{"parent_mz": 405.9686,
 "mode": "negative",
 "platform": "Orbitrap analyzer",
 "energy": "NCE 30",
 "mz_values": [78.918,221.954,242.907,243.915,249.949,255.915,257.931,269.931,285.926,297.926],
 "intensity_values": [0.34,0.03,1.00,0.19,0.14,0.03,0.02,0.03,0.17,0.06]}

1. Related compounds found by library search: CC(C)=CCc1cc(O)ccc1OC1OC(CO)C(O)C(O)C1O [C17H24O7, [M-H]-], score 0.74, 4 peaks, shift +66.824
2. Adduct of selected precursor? [M-H]-
3. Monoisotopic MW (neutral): 406.9771
4. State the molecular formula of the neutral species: C14H15BrClNO6
5. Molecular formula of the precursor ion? C14H14BrClNO6-
6. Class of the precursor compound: Carbohydrates and carbohydrate conjugates
7. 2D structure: OCC1OC(Oc2c[nH]c3ccc(Br)c(Cl)c23)C(O)C(O)C1O
8. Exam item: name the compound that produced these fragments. X-Gal
